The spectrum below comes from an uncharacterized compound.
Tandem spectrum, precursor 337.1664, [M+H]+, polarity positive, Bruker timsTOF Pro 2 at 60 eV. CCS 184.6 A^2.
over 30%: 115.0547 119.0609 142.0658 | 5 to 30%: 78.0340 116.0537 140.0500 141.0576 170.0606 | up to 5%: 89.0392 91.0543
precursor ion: C19H21N4O2+
formula: C19H20N4O2
rdbe: 12
smiles: COC1CC(c2ncc[nH]2)N(C(=O)c2ccc3nccc(C)c3c2)C1
